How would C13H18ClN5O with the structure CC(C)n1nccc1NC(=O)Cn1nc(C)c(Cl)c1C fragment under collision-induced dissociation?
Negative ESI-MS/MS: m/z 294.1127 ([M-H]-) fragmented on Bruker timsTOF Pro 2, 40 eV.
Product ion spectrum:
82.0418[29%](C3H4N3-) 102.0134[3%] 107.0256[9%](C5H3N2O-) 108.0211[23%](C4H2N3O-) 127.9903[5%] 129.0230[100%](C5H6ClN2-) 133.0405[11%](C7H5N2O-) 141.0223[4%](C6H6ClN2-) 143.0379[5%](C6H8ClN2-) 169.0185[16%](C7H6ClN2O-) 252.0644[4%](C10H11ClN5O-).
CCS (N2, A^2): 169.5
